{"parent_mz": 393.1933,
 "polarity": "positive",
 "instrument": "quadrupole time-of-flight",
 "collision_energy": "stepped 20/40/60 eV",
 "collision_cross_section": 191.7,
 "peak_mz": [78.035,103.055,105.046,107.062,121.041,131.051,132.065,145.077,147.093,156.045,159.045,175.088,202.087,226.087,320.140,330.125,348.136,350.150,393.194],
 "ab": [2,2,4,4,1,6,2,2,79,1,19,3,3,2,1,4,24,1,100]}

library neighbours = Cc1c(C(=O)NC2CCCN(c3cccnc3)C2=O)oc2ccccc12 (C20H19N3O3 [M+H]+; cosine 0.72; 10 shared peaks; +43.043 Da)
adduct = [M+H]+
formula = C22H24N4O3
name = 3-[(dimethylamino)methyl]-N-[2-oxo-1-(pyridin-3-yl)piperidin-3-yl]-1-benzofuran-2-carboxamide
smiles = CN(C)Cc1c(C(=O)NC2CCCN(c3cccnc3)C2=O)oc2ccccc12
